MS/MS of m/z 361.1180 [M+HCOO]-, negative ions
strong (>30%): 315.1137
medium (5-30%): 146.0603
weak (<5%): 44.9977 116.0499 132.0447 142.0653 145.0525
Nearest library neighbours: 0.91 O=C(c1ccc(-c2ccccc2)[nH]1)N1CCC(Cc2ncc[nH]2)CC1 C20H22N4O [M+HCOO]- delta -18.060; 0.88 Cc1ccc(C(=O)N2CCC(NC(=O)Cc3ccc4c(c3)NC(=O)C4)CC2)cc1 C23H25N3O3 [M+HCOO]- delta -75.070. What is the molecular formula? C20H16N2O2. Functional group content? amide; benzene ring. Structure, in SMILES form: Cc1ccc2onc(CC(=O)Nc3ccc4ccccc4c3)c2c1. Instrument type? Orbitrap ID-X. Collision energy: NCE 15/20/60 merged.
